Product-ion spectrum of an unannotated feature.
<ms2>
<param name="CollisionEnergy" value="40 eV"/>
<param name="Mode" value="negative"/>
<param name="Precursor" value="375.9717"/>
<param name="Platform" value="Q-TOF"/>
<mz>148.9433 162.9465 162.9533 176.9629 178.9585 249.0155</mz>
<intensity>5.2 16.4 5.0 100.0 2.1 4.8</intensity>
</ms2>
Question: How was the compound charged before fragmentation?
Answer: [M-H]-
Question: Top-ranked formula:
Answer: C13H7Cl2F2N3O4
Question: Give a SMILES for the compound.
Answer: O=C(Cn1ncc(Cl)c(Cl)c1=O)Nc1ccc2c(c1)OC(F)(F)O2
